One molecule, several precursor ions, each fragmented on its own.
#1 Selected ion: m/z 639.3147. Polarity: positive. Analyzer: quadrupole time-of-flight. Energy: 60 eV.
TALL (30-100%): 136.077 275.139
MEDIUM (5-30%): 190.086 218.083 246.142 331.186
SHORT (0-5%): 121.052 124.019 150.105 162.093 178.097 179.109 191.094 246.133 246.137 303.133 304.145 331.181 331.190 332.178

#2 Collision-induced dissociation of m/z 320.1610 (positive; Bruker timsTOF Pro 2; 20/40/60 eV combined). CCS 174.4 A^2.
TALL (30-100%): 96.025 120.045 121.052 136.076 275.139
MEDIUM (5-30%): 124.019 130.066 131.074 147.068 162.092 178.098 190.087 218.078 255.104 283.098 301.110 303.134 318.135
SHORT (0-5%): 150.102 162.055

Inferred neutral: 319.1537 from 639.3147 as [2M+H]+; 319.1537 from 320.1610 as [M+H]+
{"formula": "C16H21N3O4", "fragments": "from the [M+H]+ precursor, 303.134 C16H19N2O4+; 275.139 C15H19N2O3+; 136.076 C8H10NO+; 121.052 C7H7NO+; 120.045 C7H6NO+", "smiles": "COc1ccccc1N1CC(C(=O)NC(C)(C)C(N)=O)CC1=O"}
